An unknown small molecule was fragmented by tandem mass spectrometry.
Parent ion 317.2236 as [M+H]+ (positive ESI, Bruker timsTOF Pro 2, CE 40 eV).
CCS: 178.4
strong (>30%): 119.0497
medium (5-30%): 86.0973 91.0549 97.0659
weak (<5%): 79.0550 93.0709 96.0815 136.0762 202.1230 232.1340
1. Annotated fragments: 119.0497 C8H7O+, 97.0659 C6H9O+, 86.0973 C5H12N+
2. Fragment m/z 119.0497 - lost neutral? C11H22N2O
3. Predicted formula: C19H28N2O2
4. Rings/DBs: 7
5. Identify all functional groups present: amide; tertiary amine; benzene ring; piperidine
6. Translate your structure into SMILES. Cc1cccc(C(=O)NCC2(N3CCCCC3)CCOCC2)c1
